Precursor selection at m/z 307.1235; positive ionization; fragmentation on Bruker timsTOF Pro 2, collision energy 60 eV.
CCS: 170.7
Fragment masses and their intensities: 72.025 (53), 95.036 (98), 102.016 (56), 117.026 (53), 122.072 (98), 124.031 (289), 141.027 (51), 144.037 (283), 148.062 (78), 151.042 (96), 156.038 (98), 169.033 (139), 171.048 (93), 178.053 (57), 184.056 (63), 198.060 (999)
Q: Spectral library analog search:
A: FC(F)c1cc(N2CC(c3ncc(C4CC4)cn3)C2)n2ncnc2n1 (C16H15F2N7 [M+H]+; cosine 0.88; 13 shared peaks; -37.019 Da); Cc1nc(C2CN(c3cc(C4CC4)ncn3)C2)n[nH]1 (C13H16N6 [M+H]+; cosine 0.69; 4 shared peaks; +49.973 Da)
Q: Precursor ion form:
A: [M+H]+
Q: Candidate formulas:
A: C9H21F2N2O5P (+2.0 ppm), C12H12F2N8 (+3.0 ppm), C8H21Cl2FN6O (+7.9 ppm), C10H22Cl2F2N4 (-8.9 ppm), C19H18N2S (-9.3 ppm); 44 CHNOPSFCl formulas within 10 ppm
Q: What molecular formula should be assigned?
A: C12H12F2N8
Q: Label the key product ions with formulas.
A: 198.060 C7H6F2N5+, 169.033 C6H3F2N4+, 122.072 C6H8N3+
Q: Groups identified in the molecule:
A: pyrimidine
Q: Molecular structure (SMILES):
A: c1(C2CN(c3cc(C(F)F)nc4ncnn34)C2)n[nH]c(C)n1
